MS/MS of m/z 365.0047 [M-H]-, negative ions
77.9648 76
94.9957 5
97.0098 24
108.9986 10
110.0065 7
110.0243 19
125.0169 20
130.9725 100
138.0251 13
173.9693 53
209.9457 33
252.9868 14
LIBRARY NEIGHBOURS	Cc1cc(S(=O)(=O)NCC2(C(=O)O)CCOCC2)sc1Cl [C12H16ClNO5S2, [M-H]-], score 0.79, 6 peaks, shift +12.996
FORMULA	C12H15ClN2O5S2
FRAGMENTS	173.9693 C5H4NO2S2-; 130.9725 C5H4ClS-; 77.9648 NO2S-
SMILES	Cc1cc(S(=O)(=O)NCCN2CC(C(=O)O)CC2=O)sc1Cl
INSTRUMENT	Bruker timsTOF Pro 2
COLLISION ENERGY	60 eV
CCS	184.2
